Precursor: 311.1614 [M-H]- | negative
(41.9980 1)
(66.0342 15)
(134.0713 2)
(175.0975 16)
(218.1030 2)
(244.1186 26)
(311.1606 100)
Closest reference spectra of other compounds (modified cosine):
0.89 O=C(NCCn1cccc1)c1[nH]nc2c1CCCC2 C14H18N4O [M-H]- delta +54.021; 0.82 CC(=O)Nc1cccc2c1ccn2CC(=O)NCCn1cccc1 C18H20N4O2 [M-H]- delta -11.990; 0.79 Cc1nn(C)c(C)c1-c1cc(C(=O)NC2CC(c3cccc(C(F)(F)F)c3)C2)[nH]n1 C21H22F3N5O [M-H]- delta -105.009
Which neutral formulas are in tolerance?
C18H29ClS (+2.6 ppm), C16H20N6O (-3.8 ppm), C9H25N6O4P (+3.8 ppm), C8H22ClFN10 (-4.7 ppm), C13H29O6P (-4.8 ppm); 16 CHNOPSFCl formulas within 5 ppm
What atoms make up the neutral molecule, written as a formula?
C16H20N6O
Which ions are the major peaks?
244.1186 C12H14N5O-, 175.0975 C9H11N4-, 66.0342 C4H4N-
Seeing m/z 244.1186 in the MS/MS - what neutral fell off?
C4H5N
What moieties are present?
amide; pyrazole
Give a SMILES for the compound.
C(=O)(NCCn1cccc1)c1cc(-c2c(C)nn(C)c2C)n[nH]1
MS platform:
Orbitrap ID-X
Collision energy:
NCE 20%
